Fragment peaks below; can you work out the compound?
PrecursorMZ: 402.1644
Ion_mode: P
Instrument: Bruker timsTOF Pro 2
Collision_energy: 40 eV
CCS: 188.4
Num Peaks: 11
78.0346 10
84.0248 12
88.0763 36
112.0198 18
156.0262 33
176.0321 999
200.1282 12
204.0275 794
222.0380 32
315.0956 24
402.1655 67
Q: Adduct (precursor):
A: [M+H]+
Q: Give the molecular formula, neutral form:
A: C18H22F3N3O4
Q: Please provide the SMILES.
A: CC1CN(C(=O)c2ncccc2OCC(F)(F)F)CC1C(=O)N1CCOCC1
